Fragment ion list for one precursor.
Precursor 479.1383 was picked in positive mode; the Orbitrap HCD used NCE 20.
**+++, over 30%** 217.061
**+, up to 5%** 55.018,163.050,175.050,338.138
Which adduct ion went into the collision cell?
[M+H]+
Theoretical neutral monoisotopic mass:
478.1311
Which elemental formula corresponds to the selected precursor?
C24H23N4O5S+
Which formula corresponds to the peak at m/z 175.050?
C9H7N2O2+
Which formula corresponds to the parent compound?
C24H22N4O5S
Count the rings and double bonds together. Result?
16
Enter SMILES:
Cc1ccc(NC(=O)CCn2c(=O)[nH]c(=O)c3ccccc32)cc1NS(=O)(=O)c1ccccc1
